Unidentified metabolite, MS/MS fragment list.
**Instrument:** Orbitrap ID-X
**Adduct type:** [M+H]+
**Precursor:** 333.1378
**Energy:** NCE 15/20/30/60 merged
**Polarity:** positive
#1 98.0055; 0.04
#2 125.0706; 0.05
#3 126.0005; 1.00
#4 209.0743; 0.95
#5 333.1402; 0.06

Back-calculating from [M+H]+, 333.1378 - 1.0073 yields a neutral mass of 332.1305 Da.
Q: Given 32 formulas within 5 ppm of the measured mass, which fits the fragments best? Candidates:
C16H20N4O2S -0.5 ppm, 100%
C15H22ClFN2O3 +0.7 ppm, 49%
C11H21ClN8S +2.1 ppm, 49%
C13H21FN4O3S -4.0 ppm, 100%
C9H17FN10OS +4.1 ppm, 100%
Rather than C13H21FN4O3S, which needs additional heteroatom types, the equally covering C16H20N4O2S is selected (-0.5 ppm, RDBE 9).
Which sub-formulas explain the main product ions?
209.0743 C10H13N2OS+, loss of C6H8N2O
126.0005 C5H4NOS+, loss of C11H17N3O
125.0706 C6H9N2O+, loss of C10H12N2OS
98.0055 C4H4NS+, loss of C12H17N3O2
Structural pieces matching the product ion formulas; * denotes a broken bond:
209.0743 *C1CCCN(C(=O)c2scnc2C)C1
126.0005 *C(=O)c1scnc1C
125.0706 *Oc1nc(C)cc(C)n1
98.0055 *c1scnc1C
Compound: Cc1cc(C)nc(OC2CCCN(C(=O)c3scnc3C)C2)n1; Formula: C16H20N4O2S
